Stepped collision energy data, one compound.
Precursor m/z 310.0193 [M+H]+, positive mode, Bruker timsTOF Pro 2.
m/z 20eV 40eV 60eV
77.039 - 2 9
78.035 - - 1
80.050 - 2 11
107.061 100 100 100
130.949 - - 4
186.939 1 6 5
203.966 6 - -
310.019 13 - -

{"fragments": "107.061 C6H7N2+; 80.050 C5H6N+", "formula": "C12H12BrN3O2", "smiles": "C(CNC(=O)c1oc(Br)cc1C)c1ccnnc1"}
